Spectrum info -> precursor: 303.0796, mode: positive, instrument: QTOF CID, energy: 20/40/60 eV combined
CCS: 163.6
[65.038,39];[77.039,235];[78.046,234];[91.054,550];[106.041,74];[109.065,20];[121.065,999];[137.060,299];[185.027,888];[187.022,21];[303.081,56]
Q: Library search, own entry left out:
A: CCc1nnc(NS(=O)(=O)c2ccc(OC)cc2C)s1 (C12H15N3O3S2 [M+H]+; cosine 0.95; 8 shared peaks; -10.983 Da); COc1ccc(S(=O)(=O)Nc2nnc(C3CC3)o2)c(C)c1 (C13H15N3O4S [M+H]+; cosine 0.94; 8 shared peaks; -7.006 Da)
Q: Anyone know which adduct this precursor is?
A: [M+H]+
Q: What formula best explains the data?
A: C15H14N2O3S
Q: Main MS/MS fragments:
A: 185.027 C8H9O3S+, 121.065 C8H9O+, 91.054 C7H7+
Q: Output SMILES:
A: COc1ccc(S(=O)(=O)n2cnc3ccccc32)c(C)c1
